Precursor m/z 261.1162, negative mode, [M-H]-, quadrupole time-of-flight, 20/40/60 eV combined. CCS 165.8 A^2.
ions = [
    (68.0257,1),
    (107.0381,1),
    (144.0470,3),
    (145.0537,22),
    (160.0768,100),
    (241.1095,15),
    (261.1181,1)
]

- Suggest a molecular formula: C13H15FN4O
- Structure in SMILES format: CC(C)(C(=O)NCc1nnc[nH]1)c1ccccc1F
